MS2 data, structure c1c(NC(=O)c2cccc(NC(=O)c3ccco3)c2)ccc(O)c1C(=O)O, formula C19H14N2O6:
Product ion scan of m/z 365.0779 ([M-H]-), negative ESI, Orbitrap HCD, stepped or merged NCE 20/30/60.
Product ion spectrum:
41.998:10 67.018:11 78.034:2 92.050:8 106.029:6 107.037:3 118.030:3 134.024:59 253.061:100 321.087:29 365.076:94
